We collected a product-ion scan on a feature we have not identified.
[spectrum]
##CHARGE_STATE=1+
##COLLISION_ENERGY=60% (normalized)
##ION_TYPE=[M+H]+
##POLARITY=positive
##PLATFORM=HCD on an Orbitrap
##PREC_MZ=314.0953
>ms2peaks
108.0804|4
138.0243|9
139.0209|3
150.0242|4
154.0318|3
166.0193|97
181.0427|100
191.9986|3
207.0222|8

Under [M+H]+, neutral M equals 314.0953 - 1.0073 = 313.0880 Da.
Neutral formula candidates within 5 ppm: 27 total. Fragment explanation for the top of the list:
C16H15N3O2S -1.5 ppm, 100%
C11H15F4N3OS +2.6 ppm, 95%
C9H12FN9OS +3.4 ppm, 95%
C12H18ClF2NO4 -3.9 ppm, 96%
Scoring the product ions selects C16H15N3O2S (mass error -1.5 ppm, RDBE 11).
Fragment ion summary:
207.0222 C9H7N2O2S+, loss of C7H9N
191.9986 C8H4N2O2S+, loss of C8H12N
181.0427 C8H9N2OS+, loss of C8H7NO
166.0193 C7H6N2OS+, loss of C9H10NO
150.0242 C7H6N2S+, loss of C9H10NO2
138.0243 C6H6N2S+, loss of C10H10NO2
108.0804 C7H10N+, loss of C9H6N2O2S
This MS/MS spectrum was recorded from c1(OC)ccc2nc(NC(=O)Nc3cccc(C)c3)sc2c1, which has the formula C16H15N3O2S.
